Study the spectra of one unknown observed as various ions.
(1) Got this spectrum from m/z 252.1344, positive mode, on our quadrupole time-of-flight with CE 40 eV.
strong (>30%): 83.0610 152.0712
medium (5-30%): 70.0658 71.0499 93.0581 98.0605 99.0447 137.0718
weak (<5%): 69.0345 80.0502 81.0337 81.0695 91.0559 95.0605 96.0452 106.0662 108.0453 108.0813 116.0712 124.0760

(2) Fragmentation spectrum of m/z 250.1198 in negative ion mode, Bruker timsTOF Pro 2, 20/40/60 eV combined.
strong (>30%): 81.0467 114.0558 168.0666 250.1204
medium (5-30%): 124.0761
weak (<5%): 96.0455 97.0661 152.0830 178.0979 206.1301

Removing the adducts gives 251.1271 from 252.1344 as [M+H]+; 251.1271 from 250.1198 as [M-H]-.
Neutral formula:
C12H17N3O3
List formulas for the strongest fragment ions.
from the [M-H]- precursor, 206.1301 C11H16N3O-, 168.0666 C8H10NO3-, 124.0761 C7H10NO-, 114.0558 C5H8NO2-, 81.0467 C4H5N2-
Canonical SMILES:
Cc1cnn(CCC(=O)NC2CC(C(=O)O)C2)c1
